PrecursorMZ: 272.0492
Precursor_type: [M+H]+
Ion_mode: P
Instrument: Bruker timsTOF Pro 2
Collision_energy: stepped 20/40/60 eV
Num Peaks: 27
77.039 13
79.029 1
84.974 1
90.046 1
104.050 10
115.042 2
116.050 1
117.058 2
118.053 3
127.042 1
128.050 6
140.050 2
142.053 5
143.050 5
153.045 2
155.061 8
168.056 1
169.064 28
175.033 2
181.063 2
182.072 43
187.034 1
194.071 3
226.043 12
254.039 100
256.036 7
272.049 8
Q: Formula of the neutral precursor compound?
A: C13H9N3O2S
Q: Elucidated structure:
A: O=C(O)c1csc(-c2cnn(-c3ccccc3)c2)n1
